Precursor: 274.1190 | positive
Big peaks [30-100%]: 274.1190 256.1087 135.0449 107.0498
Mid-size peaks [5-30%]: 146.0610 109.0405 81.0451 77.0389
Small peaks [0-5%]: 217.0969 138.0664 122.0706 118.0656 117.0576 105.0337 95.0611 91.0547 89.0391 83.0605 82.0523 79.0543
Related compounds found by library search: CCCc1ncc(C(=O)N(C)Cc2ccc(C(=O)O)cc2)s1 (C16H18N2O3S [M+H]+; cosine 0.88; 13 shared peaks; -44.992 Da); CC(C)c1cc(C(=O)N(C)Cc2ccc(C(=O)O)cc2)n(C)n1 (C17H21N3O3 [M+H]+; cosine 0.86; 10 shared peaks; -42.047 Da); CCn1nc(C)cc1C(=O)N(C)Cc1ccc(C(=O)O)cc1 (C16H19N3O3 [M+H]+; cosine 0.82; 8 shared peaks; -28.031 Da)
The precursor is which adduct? [M+H]+
Neutral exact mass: 273.1113
Which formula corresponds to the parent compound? C14H15N3O3
Which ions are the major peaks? 256.1087 C14H14N3O2+; 135.0449 C8H7O2+; 107.0498 C7H7O+
Diagnostic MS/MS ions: 91.0547 = benzyl/tropylium; 77.0389 = phenyl
Translate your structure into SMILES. CN(Cc1ccc(C(=O)O)cc1)C(=O)c1ccnn1C
Which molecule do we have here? 4-{[N-methyl-1-(1-methyl-1H-pyrazol-5-yl)formamido]methyl}benzoic acid
Instrument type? Bruker timsTOF Pro 2
Collision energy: 20/40/60 eV combined
CCS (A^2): 166.4
